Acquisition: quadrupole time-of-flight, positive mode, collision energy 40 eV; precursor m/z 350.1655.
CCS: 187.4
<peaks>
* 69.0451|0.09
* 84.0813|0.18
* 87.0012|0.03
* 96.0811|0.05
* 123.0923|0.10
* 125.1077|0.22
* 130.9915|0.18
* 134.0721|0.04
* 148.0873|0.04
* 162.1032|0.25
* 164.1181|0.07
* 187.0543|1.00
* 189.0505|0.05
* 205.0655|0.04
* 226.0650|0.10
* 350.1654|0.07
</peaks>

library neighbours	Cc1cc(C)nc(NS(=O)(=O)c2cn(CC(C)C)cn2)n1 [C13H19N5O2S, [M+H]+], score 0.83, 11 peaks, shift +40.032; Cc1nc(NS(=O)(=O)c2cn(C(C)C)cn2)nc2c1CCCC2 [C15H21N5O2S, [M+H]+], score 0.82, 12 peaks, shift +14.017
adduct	[M+H]+
neutral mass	349.1572
formula	C16H23N5O2S
fragments	226.0650 C9H12N3O2S+, 162.1032 C9H12N3+, 130.9915 C3H3N2O2S+, 125.1077 C7H13N2+, 123.0923 C7H11N2+
smiles	CCc1cc(C2CC2)nc(NS(=O)(=O)c2cn(CC(C)C)cn2)n1
name	N-(4-cyclopropyl-6-ethylpyrimidin-2-yl)-1-(2-methylpropyl)-1H-imidazole-4-sulfonamide
